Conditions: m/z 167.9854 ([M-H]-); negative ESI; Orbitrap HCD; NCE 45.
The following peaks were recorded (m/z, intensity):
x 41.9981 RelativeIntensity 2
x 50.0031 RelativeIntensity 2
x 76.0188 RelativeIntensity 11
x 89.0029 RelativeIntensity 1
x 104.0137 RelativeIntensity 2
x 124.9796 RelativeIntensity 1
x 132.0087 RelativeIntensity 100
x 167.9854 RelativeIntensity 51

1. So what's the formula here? C7H4ClNO2
2. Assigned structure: c1(Cl)ccc2oc(=O)[nH]c2c1
3. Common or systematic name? chlorzoxazone
